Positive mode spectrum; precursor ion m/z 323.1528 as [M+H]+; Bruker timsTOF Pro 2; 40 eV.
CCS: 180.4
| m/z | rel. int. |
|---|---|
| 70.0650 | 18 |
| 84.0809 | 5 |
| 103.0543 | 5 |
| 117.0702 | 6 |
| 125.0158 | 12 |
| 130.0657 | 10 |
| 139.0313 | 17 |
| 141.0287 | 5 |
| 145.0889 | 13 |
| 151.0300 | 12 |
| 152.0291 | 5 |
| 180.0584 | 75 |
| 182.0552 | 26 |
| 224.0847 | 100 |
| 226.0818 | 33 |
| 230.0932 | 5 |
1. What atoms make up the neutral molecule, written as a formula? C17H23ClN2O2
2. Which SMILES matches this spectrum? CC(C(=O)N1CCCC1)N1CCOC(c2ccc(Cl)cc2)C1
